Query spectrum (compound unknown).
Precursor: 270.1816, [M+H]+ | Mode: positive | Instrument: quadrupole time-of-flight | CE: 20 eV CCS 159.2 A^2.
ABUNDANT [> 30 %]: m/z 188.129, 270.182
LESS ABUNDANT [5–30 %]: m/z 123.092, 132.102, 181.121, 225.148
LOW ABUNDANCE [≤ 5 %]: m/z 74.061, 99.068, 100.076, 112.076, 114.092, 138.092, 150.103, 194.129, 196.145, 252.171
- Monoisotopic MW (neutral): 269.1739
- formula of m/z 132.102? C6H14NO2+
- Determine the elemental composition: C13H23N3O3
- Annotation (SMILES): COCC(O)CN1CCOC(C)(c2cnn(C)c2)C1
- Which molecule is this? (2R)-1-methoxy-3-[2-methyl-2-(1-methyl-1H-pyrazol-4-yl)morpholin-4-yl]propan-2-ol
